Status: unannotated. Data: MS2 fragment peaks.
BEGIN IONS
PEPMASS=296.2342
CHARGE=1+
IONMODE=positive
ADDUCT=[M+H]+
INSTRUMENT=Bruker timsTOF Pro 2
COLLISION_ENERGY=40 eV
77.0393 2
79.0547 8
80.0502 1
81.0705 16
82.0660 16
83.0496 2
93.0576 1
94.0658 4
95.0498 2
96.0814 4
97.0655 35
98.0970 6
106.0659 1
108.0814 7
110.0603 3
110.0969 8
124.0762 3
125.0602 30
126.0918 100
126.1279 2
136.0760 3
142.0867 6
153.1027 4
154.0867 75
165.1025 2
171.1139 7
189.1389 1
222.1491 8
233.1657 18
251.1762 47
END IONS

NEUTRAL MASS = 295.2260
PRECURSOR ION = C16H30N3O2+
FRAGMENTS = 251.1762 C14H23N2O2+; 233.1657 C14H21N2O+; 154.0867 C8H12NO2+; 126.0918 C7H12NO+; 125.0602 C7H9O2+; 97.0655 C6H9O+; 82.0660 C5H8N+; 81.0705 C6H9+
NEUTRAL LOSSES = C2H7N (dimethylamine or ethylamine) to 251.1762
FORMULA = C16H29N3O2
RDBE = 4
GROUPS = amide; secondary amine; tertiary amine; pyrrolidine
NAME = rac-(3aR,7aR)-N-{[1-(dimethylamino)cyclopentyl]methyl}-octahydropyrano[3,4-c]pyrrole-3a-carboxamide
SMILES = CN(C)C1(CNC(=O)C23CNCC2CCOC3)CCCC1
